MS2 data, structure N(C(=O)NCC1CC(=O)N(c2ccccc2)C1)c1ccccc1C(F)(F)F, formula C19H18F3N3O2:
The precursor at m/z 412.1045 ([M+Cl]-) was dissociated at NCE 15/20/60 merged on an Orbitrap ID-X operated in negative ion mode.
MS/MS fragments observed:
strong at m/z 376.127 [C19H17F3N3O2-]	160.037 [C7H5F3N-].
medium at m/z 412.103	215.081.
weak at m/z 140.031 [C7H4F2N-]	120.025 [C7H3FN-].
